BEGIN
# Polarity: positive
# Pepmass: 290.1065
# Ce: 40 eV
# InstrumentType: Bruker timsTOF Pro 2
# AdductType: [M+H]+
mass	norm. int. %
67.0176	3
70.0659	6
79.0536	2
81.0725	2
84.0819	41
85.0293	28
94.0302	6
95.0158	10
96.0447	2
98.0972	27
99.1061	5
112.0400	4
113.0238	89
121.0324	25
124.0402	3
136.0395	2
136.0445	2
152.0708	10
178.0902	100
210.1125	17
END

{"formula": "C12H19NO5S", "smiles": "CC(CS(C)(=O)=O)N(C(=O)C1CC1C(=O)O)C1CC1"}
